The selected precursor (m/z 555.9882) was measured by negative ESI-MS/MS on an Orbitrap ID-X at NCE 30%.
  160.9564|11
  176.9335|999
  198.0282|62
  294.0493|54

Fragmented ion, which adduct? [M+Cl]-. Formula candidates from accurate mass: C31H11Cl2F2NO (+0.4 ppm), C20H16Cl2F3N3O4S (-0.5 ppm), C24H8Cl2F3N7 (+3.4 ppm); 287 CHNOPSFCl formulas within 5 ppm. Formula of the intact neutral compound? C20H16Cl2F3N3O4S. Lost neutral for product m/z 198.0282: C12H13Cl3O4S. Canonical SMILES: OCC1OC(Sc2ccc(Cl)c(Cl)c2)C(O)C(n2cc(-c3cc(F)c(F)c(F)c3)nn2)C1O.
